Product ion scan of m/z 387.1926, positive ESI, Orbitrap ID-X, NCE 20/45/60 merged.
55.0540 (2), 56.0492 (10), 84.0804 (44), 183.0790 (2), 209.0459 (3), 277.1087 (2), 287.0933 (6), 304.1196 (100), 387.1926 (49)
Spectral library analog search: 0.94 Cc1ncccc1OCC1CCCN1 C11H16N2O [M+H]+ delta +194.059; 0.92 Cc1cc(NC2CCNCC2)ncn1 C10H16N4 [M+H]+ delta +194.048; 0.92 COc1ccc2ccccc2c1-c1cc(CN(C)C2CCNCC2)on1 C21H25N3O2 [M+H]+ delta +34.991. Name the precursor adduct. [M+H]+. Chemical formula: C22H22N6O. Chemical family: Benzene and substituted derivatives / Diphenylethers. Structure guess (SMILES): Nc1ncnc2c1c(-c1ccc(Oc3ccccc3)cc1)nn2C1CCCNC1. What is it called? Btk inhibitor 1.
